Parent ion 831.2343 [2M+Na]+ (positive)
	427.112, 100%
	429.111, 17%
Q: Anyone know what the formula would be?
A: C20H24N2O3S2
Q: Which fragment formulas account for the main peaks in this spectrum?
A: 427.112 C20H24N2NaO3S2+
Q: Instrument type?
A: Bruker timsTOF Pro 2
Q: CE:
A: 20/40/60 eV combined
Q: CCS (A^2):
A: 272.9
